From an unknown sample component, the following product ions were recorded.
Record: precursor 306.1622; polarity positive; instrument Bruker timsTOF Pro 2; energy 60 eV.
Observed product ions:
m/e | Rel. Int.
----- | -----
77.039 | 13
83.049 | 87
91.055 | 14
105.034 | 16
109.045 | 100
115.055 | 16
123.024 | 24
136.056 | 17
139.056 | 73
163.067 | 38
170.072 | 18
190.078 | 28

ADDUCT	[M+H]+
FORMULA	C16H20FN3O2
SMILES	COC(=O)C(Nc1cnn(C(C)(C)C)c1)c1ccccc1F
